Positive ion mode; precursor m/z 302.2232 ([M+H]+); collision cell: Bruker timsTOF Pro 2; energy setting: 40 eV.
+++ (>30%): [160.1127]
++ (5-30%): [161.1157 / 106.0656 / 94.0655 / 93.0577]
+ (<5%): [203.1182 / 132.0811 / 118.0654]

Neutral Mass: 301.2154
Precursor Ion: C18H28N3O+
Fragments: 203.1182 C12H15N2O+; 160.1127 C11H14N+; 132.0811 C9H10N+; 106.0656 C7H8N+; 94.0655 C6H8N+; 93.0577 C6H7N+
Formula: C18H27N3O
Rdbe: 7
Groups: urea; pyridine
Smiles: C1CC(CN(C)C(=O)NC(c2ccccn2)C2CCCC2)C1
